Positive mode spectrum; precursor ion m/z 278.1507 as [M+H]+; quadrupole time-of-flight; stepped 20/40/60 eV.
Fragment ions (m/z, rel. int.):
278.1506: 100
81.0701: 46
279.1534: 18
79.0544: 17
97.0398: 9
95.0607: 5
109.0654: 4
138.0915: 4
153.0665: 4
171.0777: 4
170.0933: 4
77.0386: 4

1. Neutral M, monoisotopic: 277.1426
2. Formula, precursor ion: C14H20N3O3+
3. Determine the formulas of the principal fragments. 97.0398 C4H5N2O+; 81.0701 C6H9+; 79.0544 C6H7+
4. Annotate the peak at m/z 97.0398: C4H5N2O+
5. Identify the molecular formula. C14H19N3O3
6. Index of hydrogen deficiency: 7
7. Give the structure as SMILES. n1c(C)noc1COC1CN(C(=O)C2CC=CCC2)C1
